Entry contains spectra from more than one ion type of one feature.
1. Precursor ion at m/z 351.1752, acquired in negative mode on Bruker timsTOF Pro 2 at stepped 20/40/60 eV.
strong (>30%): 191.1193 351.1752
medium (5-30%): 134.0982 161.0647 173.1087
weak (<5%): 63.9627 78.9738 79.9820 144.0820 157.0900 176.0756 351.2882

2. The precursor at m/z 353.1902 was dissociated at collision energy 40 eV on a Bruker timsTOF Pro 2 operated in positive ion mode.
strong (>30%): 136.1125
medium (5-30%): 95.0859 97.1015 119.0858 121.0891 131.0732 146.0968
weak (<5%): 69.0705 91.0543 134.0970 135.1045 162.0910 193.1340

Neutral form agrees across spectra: 352.1825 from 351.1752 as [M-H]-; 352.1829 from 353.1902 as [M+H]+.
Which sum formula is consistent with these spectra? C18H28N2O3S
Write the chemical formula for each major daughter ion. from the [M+H]+ precursor, 146.0968 C10H12N+, 136.1125 C9H14N+, 131.0732 C9H9N+, 119.0858 C9H11+, 95.0859 C7H11+
SMILES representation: Cc1cc(C)c(NC(=O)CNS(=O)(=O)CC2CCCCC2)c(C)c1
